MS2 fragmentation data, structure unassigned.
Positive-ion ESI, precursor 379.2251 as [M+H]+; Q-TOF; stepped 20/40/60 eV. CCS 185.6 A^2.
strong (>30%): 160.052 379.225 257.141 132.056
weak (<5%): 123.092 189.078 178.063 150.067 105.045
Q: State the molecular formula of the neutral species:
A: C21H26N6O
Q: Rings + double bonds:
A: 12
Q: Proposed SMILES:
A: CN(Cc1ccccn1)C1CCCN(C(=O)c2ccnc3c2ncn3C)CC1
Q: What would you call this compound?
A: N-methyl-1-{3-methyl-3H-imidazo[4,5-b]pyridine-7-carbonyl}-N-[(pyridin-2-yl)methyl]azepan-4-amine
